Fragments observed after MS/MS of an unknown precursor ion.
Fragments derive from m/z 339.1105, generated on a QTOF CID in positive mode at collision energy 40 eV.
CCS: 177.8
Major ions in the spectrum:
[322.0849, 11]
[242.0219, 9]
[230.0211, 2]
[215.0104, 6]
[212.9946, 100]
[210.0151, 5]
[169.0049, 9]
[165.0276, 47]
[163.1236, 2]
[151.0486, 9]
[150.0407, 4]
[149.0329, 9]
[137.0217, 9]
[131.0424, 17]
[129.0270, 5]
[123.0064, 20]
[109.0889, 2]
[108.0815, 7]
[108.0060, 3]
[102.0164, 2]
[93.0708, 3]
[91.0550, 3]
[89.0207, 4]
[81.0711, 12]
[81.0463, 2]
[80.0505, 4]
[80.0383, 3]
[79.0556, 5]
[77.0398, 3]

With [M+H]+ as the ion type, we get M = 339.1105 - 1.0073 = 338.1032.
formula_candidates=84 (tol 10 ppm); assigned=C12H17F3N4O2S; error=+2.3 ppm; rdbe=5
Candidate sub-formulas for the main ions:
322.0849 C12H15F3N3O2S+, loss of ammonia (H3N)
242.0219 C6H7F3N3O2S+, loss of C6H11N
212.9946 C5H4F3N2O2S+, loss of C7H14N2
169.0049 C4H4F3N2S+, loss of C8H14N2O2
81.0711 C6H9+, loss of C6H9F3N4O2S
Taken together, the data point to 6-{[1-methyl-3-(trifluoromethyl)-1H-pyrazol-5-yl]sulfonyl}-6-azaspiro[3.4]octan-8-amine (C12H17F3N4O2S; Cn1nc(C(F)(F)F)cc1S(=O)(=O)N1CC(N)C2(CCC2)C1).
